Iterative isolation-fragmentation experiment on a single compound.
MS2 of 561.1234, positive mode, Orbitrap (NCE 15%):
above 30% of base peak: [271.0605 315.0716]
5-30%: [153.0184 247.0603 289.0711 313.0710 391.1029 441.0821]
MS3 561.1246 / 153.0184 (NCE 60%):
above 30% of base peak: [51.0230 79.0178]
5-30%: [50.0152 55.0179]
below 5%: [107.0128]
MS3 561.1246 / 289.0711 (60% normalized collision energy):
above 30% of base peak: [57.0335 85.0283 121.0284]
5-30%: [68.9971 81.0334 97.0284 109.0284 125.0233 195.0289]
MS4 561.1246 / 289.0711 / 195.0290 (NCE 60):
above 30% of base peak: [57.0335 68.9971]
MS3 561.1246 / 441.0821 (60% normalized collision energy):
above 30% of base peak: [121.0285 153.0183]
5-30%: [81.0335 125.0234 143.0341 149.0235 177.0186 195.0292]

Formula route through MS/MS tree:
C26H25O14+, minus C19H20O10 gives C7H5O4+
C26H25O14+, minus C11H12O8 gives C15H13O6+, minus C6H6O gives C9H7O5+
C26H25O14+, minus C4H8O4 gives C22H17O10+
Q: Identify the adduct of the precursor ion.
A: [M+H]+
Q: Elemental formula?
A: C26H24O14
Q: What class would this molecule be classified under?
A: Organic oxygen compounds > Organooxygen compounds > Carbohydrates and carbohydrate conjugates
Q: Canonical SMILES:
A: O=C(OC1C(c2c(O)cc(O)c(C(=O)c3ccc(O)cc3)c2O)OC(CO)C(O)C1O)c1cc(O)c(O)c(O)c1
